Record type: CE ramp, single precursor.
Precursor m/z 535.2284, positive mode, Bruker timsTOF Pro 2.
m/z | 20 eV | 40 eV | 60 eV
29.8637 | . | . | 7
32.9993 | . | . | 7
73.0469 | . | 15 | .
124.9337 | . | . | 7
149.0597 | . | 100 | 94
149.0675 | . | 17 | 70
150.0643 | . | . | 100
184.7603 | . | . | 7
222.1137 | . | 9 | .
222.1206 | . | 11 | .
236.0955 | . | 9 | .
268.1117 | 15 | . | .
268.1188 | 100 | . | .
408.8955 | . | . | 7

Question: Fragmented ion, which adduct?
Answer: [2M+H]+
Question: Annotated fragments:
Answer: 268.1188 C13H18NO5+; 149.0597 C9H9O2+
Question: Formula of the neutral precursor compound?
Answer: C13H17NO5
Question: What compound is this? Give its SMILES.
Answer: COCc1ccc(C(=O)NCC(C)(O)C(=O)O)cc1
